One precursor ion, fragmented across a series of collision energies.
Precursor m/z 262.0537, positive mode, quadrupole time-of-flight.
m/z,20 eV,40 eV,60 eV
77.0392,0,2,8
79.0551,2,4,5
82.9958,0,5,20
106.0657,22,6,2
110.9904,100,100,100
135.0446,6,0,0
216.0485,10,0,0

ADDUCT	[M+H]+
FRAGMENTS	110.9904 C5H3OS+; 106.0657 C7H8N+; 82.9958 C4H3S+
FORMULA	C13H11NO3S
SMILES	O=C(NC(C(=O)O)c1ccccc1)c1cccs1
